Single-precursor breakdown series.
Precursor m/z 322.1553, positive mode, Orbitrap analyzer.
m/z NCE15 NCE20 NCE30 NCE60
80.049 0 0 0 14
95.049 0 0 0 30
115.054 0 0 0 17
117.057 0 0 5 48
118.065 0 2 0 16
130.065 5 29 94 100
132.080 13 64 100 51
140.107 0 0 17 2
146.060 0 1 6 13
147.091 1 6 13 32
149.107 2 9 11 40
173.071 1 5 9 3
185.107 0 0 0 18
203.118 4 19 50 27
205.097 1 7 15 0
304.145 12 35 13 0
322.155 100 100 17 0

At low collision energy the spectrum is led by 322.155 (C19H20N3O2+); at high energy, 130.065 (C9H8N+) takes over.
1. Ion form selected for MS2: [M+H]+
2. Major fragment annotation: 304.145 C19H18N3O+; 205.097 C11H13N2O2+; 203.118 C12H15N2O+; 185.107 C12H13N2+; 149.107 C9H13N2+; 147.091 C9H11N2+; 146.060 C9H8NO+; 132.080 C9H10N+
3. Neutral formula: C19H19N3O2
4. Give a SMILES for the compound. O=C(C1CC(c2ccccc2)=NO1)N1CCCC1c1cccnc1
